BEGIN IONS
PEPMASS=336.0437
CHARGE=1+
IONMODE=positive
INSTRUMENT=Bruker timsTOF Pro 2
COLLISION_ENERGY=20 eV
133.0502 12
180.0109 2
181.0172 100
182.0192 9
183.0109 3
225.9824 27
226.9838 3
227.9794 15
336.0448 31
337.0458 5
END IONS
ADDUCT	[M+Na]+
FORMULA	C14H16ClNO3S
GROUPS	methoxy; benzene ring; aryl chloride
SMILES	c1c(OC)ccc(CS(=O)Cc2nc(C)c(C)o2)c1Cl
